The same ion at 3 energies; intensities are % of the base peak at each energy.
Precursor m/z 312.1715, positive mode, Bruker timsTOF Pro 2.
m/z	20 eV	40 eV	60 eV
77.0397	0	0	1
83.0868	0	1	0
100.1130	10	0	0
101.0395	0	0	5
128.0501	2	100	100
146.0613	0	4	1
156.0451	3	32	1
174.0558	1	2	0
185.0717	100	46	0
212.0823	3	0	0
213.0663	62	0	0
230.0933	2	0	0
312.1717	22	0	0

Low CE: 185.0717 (C11H9N2O+) most intense. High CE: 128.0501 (C9H6N+) most intense.
Adduct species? [M+H]+. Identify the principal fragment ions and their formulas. 213.0663 C12H9N2O2+, 185.0717 C11H9N2O+, 156.0451 C10H6NO+, 128.0501 C9H6N+. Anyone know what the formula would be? C18H21N3O2. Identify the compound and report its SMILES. C(=O)(NCC(=O)NC1CCCCC1)c1ccc2ccccc2n1. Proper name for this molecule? N-cyclohexyl-2-[(quinolin-2-yl)formamido]acetamide.
